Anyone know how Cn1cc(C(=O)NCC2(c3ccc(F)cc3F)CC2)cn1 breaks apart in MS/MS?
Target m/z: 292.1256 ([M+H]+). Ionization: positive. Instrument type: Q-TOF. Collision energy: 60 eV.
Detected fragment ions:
82.0292 (5%)
98.0156 (3%)
99.0235 (12%)
101.0201 (8%)
107.0295 (7%)
109.0403 (85%)
119.0298 (26%)
127.0362 (100%)
139.0358 (12%)
145.0451 (2%)
146.0534 (6%)
147.0360 (5%)
151.0360 (9%)
152.0434 (5%)
